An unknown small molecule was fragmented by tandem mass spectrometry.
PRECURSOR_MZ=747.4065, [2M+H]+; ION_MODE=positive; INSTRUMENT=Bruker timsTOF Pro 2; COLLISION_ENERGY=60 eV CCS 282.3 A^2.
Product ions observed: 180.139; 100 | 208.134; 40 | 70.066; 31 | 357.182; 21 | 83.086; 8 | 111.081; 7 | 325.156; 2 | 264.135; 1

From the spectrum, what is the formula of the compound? C20H27N3O4. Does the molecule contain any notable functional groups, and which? amide; methoxy; benzene ring; pyrrolidine. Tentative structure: C(=O)(Nc1cc(C(N)=O)ccc1OC)C1CCCN1C(=O)C1CCCCC1. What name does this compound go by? N-(5-carbamoyl-2-methoxyphenyl)-1-cyclohexanecarbonylpyrrolidine-2-carboxamide.
